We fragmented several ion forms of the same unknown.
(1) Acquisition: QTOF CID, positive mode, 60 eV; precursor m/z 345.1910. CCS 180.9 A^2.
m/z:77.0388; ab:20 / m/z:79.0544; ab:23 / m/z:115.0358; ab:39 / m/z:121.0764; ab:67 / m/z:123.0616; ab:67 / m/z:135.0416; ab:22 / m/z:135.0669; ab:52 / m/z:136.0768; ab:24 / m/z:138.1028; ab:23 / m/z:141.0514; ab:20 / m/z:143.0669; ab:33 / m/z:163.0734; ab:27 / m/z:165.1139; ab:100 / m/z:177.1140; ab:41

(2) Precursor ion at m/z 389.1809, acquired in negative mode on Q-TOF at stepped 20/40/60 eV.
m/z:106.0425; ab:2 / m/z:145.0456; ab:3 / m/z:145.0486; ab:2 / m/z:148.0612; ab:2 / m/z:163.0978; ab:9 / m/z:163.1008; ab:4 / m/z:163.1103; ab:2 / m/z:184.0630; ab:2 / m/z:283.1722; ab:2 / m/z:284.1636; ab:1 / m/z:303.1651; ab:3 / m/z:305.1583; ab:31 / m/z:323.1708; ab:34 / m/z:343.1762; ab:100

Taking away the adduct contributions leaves 344.1837 from 345.1910 as [M+H]+, 344.1827 from 389.1809 as [M+HCOO]-.
Suggest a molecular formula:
C16H23F3N4O
Assign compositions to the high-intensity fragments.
from the [M+H]+ precursor, 177.1140 C9H13N4+; 165.1139 C8H13N4+; 143.0669 C8H9F2+; 135.0669 C6H7N4+; 115.0358 C6H5F2+
Structure, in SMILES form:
N1(c2cc(NCC3(O)CCCC(C(F)(F)F)C3)ncn2)CCCC1
Name:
1-({[6-(pyrrolidin-1-yl)pyrimidin-4-yl]amino}methyl)-3-(trifluoromethyl)cyclohexan-1-ol
